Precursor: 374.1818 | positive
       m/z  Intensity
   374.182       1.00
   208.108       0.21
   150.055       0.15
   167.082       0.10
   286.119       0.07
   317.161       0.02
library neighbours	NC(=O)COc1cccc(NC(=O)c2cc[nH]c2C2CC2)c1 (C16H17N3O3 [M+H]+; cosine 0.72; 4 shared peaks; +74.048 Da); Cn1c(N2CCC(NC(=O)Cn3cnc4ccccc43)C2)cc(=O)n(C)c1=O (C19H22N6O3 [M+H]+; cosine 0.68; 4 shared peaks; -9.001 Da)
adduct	[M+H]+
candidate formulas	C18H31NO3S2 (0.0 ppm), C18H23N5O4 (-1.3 ppm), C18H29ClFN3S (-2.5 ppm); 31 CHNOPSFCl formulas within 5 ppm
formula	C18H23N5O4
fragments	208.108 C10H14N3O2+, 167.082 C8H11N2O2+, 150.055 C8H8NO2+
rdbe	10
smiles	Cn1c(N2CCC(NCc3cc4c(cn3)OCCO4)C2)cc(=O)n(C)c1=O
instrument	Orbitrap ID-X
collision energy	NCE 20%
